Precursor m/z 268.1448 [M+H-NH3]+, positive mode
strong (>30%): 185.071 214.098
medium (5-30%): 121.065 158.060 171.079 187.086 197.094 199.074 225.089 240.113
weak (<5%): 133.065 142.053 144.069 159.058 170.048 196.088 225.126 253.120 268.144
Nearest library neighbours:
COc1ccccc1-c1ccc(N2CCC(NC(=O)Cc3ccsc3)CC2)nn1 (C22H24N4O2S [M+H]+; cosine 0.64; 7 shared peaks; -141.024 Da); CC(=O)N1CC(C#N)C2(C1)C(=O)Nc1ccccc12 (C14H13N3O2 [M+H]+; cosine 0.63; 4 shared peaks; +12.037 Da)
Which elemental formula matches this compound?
C16H20N4O
What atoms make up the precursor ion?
C16H18N3O+
Give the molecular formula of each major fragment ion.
240.113 C14H14N3O+, 225.089 C13H11N3O+, 214.098 C12H12N3O+, 199.074 C11H9N3O+, 187.086 C11H11N2O+, 185.071 C11H9N2O+, 170.048 C10H6N2O+, 142.053 C9H6N2+
Sum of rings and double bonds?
9
Structural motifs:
methoxy; primary amine; benzene ring; piperidine; pyrimidine
Write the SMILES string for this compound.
COc1ccc(-c2ccnc(N3CCC(N)CC3)n2)cc1
Instrument:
Bruker timsTOF Pro 2
Collision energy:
40 eV
Collision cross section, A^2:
163.0
